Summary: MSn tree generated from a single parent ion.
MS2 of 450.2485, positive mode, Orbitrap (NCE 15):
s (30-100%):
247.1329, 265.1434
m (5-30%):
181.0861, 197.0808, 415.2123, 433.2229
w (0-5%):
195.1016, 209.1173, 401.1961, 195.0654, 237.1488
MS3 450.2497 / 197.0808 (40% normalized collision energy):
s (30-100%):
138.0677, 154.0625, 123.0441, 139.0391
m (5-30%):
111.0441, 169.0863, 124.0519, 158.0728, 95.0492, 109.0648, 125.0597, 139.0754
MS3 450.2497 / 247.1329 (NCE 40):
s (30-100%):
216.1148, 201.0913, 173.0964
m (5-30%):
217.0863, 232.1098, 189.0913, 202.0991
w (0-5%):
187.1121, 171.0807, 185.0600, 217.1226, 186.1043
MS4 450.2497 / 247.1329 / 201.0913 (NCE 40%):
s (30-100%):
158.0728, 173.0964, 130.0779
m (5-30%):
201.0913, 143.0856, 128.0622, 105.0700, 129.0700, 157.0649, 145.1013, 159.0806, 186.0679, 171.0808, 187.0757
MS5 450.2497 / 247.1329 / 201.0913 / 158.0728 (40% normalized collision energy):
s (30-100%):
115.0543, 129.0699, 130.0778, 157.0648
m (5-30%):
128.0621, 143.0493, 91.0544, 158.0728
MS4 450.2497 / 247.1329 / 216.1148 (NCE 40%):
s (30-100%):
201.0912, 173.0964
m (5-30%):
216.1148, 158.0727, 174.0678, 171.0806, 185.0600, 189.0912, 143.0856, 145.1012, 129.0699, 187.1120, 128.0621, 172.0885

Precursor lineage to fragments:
C24H36NO7+, minus C14H23NO3 gives C10H13O4+
C24H36NO7+, minus C9H17NO4 gives C15H19O3+, minus C2H6O gives C13H13O2+, minus C2H3O gives C11H10O+
C24H36NO7+, minus C9H17NO4 gives C15H19O3+, minus CH3O gives C14H16O2+
- Precursor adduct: [M+NH4]+
- MolecularFormula: C24H32O7
- Chemical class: Furanoid lignans / Tetrahydrofuran lignans
- What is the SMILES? COc1cc(C2OC(c3cc(OC)c(OC)c(OC)c3)C(C)C2C)cc(OC)c1OC
- Which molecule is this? (2R,3R,4R,5R)-3,4-dimethyl-2,5-bis(3,4,5-trimethoxyphenyl)oxolane
